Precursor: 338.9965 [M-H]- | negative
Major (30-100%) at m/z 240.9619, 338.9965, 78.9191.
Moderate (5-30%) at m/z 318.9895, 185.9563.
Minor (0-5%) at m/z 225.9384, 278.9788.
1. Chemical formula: C11H12BrF3N2O2
2. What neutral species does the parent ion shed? FH (hydrogen fluoride) to 318.9895
3. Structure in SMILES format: c1(OC)ncc(Br)cc1CNC(=O)C(C)C(F)(F)F
4. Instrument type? Bruker timsTOF Pro 2
5. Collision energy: 20/40/60 eV combined
6. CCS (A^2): 164.8
